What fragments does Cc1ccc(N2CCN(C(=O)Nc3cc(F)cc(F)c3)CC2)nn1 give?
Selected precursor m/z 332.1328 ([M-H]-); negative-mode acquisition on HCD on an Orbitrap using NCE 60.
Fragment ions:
tall (30-100%): [108.056 [C5H6N3-]]
medium (5-30%): [93.045 [C5H5N2-], 128.031 [C6H4F2N-], 154.010, 177.114 [C9H13N4-]]
